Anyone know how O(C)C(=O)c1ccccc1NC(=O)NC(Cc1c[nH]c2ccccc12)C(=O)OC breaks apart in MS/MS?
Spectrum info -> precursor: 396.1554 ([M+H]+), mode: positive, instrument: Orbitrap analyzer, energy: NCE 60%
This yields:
(185.0705, 18) C11H9N2O+, (160.0752, 19) C10H10NO+, (159.0912, 3) C10H11N2+, (146.0232, 10) C8H4NO2+, (132.0803, 3) C9H10N+, (130.0647, 4) C9H8N+, (120.0439, 100) C7H6NO+, (92.0490, 7) C6H6N+.
